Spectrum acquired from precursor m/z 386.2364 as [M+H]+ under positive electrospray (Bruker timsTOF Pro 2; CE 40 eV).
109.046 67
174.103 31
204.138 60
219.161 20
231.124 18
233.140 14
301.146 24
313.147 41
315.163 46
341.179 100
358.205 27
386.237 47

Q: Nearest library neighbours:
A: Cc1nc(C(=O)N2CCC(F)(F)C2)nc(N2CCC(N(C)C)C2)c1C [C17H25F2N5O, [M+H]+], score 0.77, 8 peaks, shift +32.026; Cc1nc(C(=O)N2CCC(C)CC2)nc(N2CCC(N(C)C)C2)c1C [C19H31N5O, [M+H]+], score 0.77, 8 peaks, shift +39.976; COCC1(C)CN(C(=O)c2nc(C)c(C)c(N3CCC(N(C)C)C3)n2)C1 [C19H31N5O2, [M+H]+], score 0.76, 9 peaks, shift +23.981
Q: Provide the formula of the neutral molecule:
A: C21H28FN5O
Q: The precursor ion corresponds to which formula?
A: C21H29FN5O+
Q: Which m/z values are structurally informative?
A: 109.046 = fluorobenzyl
Q: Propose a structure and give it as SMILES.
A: Cc1nc(C(=O)N(C)Cc2cccc(F)c2)nc(N2CCC(N(C)C)C2)c1C
